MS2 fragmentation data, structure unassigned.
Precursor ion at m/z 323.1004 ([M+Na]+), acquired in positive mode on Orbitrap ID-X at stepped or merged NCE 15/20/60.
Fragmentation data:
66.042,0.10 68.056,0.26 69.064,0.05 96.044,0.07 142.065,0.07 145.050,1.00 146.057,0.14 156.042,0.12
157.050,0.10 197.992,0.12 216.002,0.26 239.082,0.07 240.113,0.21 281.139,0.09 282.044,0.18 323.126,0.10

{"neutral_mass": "300.1110", "precursor_ion": "C16H16N2NaO4+", "fragments": "239.082 C14H11N2O2+; 156.042 C8H7NNaO+; 146.057 C7H9NNaO+", "formula": "C16H16N2O4", "rdbe": "10", "groups": "methoxy, benzene ring", "smiles": "COc1ccc(C=NOC(=O)Nc2ccccc2OC)cc1"}
